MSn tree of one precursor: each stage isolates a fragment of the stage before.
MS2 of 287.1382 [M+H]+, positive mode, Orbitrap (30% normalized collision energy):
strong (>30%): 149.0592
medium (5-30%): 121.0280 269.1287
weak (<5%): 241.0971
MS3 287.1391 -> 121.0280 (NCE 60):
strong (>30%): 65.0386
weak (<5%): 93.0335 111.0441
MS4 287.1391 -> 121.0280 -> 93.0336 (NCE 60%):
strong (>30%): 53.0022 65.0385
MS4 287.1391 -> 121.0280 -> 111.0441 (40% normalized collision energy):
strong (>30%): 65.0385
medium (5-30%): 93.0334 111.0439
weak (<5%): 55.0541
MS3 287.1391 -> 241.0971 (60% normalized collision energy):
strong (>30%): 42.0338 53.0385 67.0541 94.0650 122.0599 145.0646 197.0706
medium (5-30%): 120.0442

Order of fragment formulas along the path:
C16H19N2O3+ -(C9H14N2O)-> C7H5O2+ -(CO)-> C6H5O+
C16H19N2O3+ -(C2H6O)-> C14H13N2O2+
Formula	C16H18N2O3
Smiles	O=C(Nc1c(C)ccn(C)c1=O)c1ccc(OCC)cc1
